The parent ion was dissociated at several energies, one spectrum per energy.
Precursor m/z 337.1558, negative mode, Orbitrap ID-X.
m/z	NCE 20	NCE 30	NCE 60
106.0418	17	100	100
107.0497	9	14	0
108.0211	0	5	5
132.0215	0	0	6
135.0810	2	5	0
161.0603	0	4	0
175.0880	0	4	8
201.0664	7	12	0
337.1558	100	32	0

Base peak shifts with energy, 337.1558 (C20H21N2O3-) first, then 106.0418 (C7H6O-) at the top of the ramp.
{"adduct": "[M-H]-", "fragments": "201.0664 C11H9N2O2-, 107.0497 C7H7O-, 106.0418 C7H6O-", "formula": "C20H22N2O3", "smiles": "CCOc1ccc(CC(=O)Nc2cccc(N3CCCC3=O)c2)cc1"}
